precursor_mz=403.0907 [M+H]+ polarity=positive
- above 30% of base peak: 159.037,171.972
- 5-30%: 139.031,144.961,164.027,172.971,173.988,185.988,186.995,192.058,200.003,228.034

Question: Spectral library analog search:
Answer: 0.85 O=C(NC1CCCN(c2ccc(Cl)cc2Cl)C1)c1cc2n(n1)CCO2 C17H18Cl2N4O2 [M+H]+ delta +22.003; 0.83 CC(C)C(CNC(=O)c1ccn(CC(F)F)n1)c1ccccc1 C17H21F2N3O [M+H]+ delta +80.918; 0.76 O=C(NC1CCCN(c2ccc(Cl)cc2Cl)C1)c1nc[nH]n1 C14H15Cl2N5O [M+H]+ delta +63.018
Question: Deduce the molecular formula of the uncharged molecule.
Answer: C17H18Cl2F2N4O
Question: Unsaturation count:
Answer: 9
Question: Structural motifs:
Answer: amide, aniline nitrogen, benzene ring, piperidine, pyrazole, aryl chloride
Question: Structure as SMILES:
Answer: Cn1cc(C(=O)NC2CCCN(c3ccc(Cl)cc3Cl)C2)c(C(F)F)n1
Question: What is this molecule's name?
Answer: N-[1-(2,4-dichlorophenyl)piperidin-3-yl]-3-(difluoromethyl)-1-methyl-1H-pyrazole-4-carboxamide
Question: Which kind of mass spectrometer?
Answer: Bruker timsTOF Pro 2
Question: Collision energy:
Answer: 60 eV
Question: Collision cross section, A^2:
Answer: 189.2
